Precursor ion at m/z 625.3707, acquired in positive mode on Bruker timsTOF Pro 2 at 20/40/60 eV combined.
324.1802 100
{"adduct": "[2M+Na]+", "neutral_mass": "301.1903", "formula": "C16H23N5O", "precursor_ion": "C32H46N10NaO2+", "rdbe": "8"}
